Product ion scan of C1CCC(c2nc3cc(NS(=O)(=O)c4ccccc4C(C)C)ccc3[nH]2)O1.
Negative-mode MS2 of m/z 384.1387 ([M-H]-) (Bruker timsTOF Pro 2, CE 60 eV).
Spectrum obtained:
pic 103.055 / 68 (C8H7-), pic 131.049 / 130, pic 144.056 / 67 (C8H6N3-), pic 144.069 / 91 (C9H8N2-), pic 145.064 / 105, pic 156.057 / 1000 (C9H6N3-), pic 157.064 / 589, pic 164.030 / 101 (C7H6N3S-), pic 171.080 / 244, pic 172.088 / 98 (C10H10N3-), pic 183.048 / 264 (C9H11O2S-), pic 201.091 / 277, pic 202.098 / 156 (C11H12N3O-), pic 234.104 / 73, pic 260.119 / 144, pic 274.136 / 157
CCS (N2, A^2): 198.3
